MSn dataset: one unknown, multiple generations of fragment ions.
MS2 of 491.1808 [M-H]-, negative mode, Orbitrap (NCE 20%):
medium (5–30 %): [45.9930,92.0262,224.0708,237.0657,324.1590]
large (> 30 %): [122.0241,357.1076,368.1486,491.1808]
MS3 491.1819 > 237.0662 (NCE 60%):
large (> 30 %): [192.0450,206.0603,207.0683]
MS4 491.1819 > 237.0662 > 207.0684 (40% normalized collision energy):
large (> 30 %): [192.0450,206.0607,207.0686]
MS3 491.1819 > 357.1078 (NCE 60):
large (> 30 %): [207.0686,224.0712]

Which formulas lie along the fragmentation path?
C27H27N2O7- -(C13H18O5)-> C14H9N2O2- -(NO)-> C14H9NO-
C27H27N2O7- -(C9H10O)-> C18H17N2O6-
What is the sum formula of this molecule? C27H28N2O7
Chemical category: Organoheterocyclic compounds > Pyridines and derivatives > Hydropyridines
Q: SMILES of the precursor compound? COCCOC(=O)C1=C(C)NC(C)=C(C(=O)OCC=Cc2ccccc2)C1c1cccc([N+](=O)[O-])c1
What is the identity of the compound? cilnidipine
